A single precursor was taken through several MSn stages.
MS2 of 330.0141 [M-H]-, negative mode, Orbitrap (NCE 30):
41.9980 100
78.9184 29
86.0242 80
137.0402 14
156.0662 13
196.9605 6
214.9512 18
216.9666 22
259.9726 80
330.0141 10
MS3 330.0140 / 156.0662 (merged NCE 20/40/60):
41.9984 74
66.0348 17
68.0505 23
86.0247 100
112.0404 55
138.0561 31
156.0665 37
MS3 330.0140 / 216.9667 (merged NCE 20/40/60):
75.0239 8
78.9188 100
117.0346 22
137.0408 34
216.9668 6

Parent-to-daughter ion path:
C13H14BrFNO3-, minus C6H4BrF gives C7H10NO3-
C13H14BrFNO3-, minus C5H7NO2 gives C8H7BrFO-
FORMULA	C13H15BrFNO3
SMILES	CC(O)(C(=O)NC1CC(O)C1)c1ccc(F)c(Br)c1
